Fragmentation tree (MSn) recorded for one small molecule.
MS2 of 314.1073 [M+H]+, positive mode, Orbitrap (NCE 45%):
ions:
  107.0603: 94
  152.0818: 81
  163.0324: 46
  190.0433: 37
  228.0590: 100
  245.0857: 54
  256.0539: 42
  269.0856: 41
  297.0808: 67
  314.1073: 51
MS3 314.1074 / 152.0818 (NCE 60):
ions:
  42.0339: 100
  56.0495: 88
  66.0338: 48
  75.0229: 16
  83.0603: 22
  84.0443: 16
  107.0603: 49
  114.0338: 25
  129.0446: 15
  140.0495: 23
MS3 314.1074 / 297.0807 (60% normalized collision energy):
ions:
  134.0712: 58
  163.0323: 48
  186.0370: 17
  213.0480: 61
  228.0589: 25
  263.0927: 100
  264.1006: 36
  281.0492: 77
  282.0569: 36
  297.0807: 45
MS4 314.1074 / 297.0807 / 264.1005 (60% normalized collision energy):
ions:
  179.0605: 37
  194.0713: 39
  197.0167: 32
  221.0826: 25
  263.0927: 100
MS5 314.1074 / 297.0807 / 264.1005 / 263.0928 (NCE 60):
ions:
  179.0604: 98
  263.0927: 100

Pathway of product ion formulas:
C15H16N5OS+, minus C8H6N2S gives C7H10N3O+
C15H16N5OS+, minus H3N gives C15H13N4OS+, minus HS gives C15H12N4O+, minus H gives C15H11N4O+
formula: C15H15N5OS
smiles: Cc1nc2c(c(=O)[nH]1)CN(c1ncnc3sc(C)c(C)c13)C2
